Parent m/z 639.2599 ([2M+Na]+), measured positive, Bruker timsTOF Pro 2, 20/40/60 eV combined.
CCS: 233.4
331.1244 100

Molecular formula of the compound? C13H19F3N2O3.
